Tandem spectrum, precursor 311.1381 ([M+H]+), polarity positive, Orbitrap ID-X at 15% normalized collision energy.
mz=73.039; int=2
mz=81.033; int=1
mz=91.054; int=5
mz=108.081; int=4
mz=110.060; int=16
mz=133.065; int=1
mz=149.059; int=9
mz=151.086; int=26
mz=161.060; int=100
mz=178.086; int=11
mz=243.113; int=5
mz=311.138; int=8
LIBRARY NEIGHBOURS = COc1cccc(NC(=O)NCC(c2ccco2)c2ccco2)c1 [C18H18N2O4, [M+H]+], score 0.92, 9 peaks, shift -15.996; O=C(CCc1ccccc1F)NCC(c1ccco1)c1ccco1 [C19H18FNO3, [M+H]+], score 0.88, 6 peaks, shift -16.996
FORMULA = C18H18N2O3
SMILES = O=C(NCc1ccccc1)NCC(c1ccco1)c1ccco1
